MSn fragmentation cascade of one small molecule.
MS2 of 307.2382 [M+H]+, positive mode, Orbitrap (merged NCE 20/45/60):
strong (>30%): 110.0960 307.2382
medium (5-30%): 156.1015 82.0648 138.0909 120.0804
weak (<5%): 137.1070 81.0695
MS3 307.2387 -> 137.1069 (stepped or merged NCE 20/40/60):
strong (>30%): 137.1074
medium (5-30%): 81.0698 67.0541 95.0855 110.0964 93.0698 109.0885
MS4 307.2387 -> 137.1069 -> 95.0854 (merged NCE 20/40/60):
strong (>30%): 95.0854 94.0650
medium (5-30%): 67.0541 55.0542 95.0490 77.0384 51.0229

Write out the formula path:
C18H31N2O2+ -(C10H18O2)-> C8H13N2+ -(CH2N2)-> C7H11+
Q: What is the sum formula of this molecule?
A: C18H30N2O2
Q: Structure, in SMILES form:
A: C1CCC2NCCC12C(=O)NC1CCC2(CCOCC2)CC1
